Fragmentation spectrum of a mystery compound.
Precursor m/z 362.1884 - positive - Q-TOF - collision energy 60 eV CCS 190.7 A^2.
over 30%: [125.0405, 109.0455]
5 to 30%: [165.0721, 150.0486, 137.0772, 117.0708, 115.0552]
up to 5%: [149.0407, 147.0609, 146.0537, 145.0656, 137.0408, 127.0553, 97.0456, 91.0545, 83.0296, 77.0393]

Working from [M+H]+: M = 362.1884 - 1.0073 = 361.1811 Da.
Mass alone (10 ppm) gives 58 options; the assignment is C19H24FN3O3, error +2.6 ppm, RDBE 9.
How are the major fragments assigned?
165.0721 C10H10FO+, loss of C9H15N3O2
147.0609 C10H8F+, loss of C9H17N3O3
137.0772 C9H10F+, loss of C10H15N3O3
137.0408 C8H6FO+, loss of C11H19N3O2
125.0405 C7H6FO+, loss of C12H19N3O2
109.0455 C7H6F+, loss of C12H19N3O3; fluorobenzyl
97.0456 C6H6F+, loss of C13H19N3O3
91.0545 C7H7+, loss of C12H18FN3O3; benzyl/tropylium
Suggested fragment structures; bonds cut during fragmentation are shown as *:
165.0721 *C1CCCOc2cc(F)ccc21
137.0408 *CCOc1cc(F)ccc1*
125.0405 *COc1cc(F)ccc1*
97.0456 *c1ccc(F)cc1*
Pretty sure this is CCCc1noc(CCCC(=O)NC2CCCOc3cc(F)ccc32)n1 - formula checks out as C19H24FN3O3.
